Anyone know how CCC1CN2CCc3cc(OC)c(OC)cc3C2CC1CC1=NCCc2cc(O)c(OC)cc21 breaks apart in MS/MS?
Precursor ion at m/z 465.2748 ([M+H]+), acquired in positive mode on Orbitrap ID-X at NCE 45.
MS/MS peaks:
productMz = [165.0909, 192.1022, 205.1100, 243.1256, 244.1333, 246.1489, 257.1419, 258.1488, 272.1646, 274.1804]
ab = [5, 3, 2, 3, 4, 2, 3, 19, 100, 33]
